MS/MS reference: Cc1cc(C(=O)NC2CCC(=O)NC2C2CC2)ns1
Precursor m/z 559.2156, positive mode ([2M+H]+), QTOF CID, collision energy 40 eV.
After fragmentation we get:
93.071:25[C7H9+] 110.097:25[C7H12N+] 121.065:61[C8H9O+] 126.001:144[C5H4NOS+] 138.092:999[C8H12NO+] 143.028:104[C5H7N2OS+] 235.091:163[C12H15N2OS+] 245.074:24[C13H13N2OS+] 262.101:118[C13H16N3OS+]
